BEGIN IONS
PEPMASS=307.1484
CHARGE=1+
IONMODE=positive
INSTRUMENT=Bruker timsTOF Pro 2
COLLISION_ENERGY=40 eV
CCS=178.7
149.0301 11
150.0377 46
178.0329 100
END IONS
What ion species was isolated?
[M+H]+
Possible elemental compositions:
C14H27O3PS (-2.4 ppm), C16H22N2O2S (+3.0 ppm), C14H24FO4P (+4.9 ppm), C10H22ClF3N4O (-7.5 ppm); 33 CHNOPSFCl formulas within 10 ppm
Identify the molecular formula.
C16H22N2O2S
What's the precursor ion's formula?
C16H23N2O2S+
Fragment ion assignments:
178.0329 C9H8NOS+, 150.0377 C8H8NS+, 149.0301 C8H7NS+
Which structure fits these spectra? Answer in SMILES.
C1(C)(OC)CCN(Cc2ccc3c(c2)sc(=O)n3C)CC1
